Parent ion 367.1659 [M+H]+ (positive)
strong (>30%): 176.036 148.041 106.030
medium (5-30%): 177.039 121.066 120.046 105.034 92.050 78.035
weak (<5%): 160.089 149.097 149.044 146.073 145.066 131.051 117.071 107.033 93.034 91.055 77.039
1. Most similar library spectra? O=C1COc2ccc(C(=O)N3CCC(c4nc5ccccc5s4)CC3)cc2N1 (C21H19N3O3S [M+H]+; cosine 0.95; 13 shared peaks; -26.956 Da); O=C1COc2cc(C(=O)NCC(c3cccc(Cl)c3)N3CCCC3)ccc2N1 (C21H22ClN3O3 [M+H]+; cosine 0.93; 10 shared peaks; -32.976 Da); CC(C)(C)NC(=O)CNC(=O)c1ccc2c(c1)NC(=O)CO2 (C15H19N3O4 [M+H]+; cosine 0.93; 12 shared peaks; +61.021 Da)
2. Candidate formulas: C16H25F3N2O2S (-0.7 ppm), C21H22N2O4 (+1.8 ppm), C22H23FN2S (+5.5 ppm), C14H19FN8O3 (+6.0 ppm), C17H28ClFO5 (-6.3 ppm); 80 CHNOPSFCl formulas within 10 ppm
3. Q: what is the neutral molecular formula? C21H22N2O4
4. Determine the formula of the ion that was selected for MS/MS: C21H23N2O4+
5. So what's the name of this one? 7-(6-methoxy-1,3-dimethyl-1,2,3,4-tetrahydroisoquinoline-2-carbonyl)-3,4-dihydro-2H-1,4-benzoxazin-3-one
6. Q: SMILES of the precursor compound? COc1ccc2c(c1)CC(C)N(C(=O)c1ccc3c(c1)OCC(=O)N3)C2C
7. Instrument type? Bruker timsTOF Pro 2
8. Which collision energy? 60 eV
9. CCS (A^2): 192.4
